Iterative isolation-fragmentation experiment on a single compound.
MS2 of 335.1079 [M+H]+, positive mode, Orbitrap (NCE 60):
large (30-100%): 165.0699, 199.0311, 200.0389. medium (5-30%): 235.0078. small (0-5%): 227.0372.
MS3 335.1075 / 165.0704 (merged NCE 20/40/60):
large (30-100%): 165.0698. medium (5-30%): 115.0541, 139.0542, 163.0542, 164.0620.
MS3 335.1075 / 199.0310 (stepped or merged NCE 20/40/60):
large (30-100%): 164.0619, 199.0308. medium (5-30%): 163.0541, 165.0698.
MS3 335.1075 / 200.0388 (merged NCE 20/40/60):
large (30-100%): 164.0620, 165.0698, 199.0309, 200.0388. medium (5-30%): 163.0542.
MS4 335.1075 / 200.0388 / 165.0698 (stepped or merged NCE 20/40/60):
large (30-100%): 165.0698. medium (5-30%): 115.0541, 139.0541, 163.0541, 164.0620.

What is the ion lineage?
C18H21Cl2N2+, minus C5H12Cl2N2 gives C13H9+
C18H21Cl2N2+, minus C5H13ClN2 gives C13H8Cl+
C18H21Cl2N2+, minus C5H12ClN2 gives C13H9Cl+, minus Cl gives C13H9+
- Identify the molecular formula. C18H20Cl2N2
- Annotation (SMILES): CN1CCN(C(c2cccc(Cl)c2)c2ccccc2Cl)CC1
- Exam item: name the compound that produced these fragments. 1-[(2-Chlorophenyl)(3-chlorophenyl)methyl]-4-methylpiperazine
